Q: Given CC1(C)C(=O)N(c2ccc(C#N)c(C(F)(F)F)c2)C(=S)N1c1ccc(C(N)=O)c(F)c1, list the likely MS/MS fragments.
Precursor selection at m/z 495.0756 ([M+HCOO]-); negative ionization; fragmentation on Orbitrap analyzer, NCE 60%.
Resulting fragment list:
ions = [
    (41.9982, 9.4, "CNO-"),
    (44.9978, 100.0),
    (138.0360, 3.1, "C7H5FNO-"),
    (170.0078, 3.0),
    (279.0541, 3.9),
    (322.0597, 11.5)
]
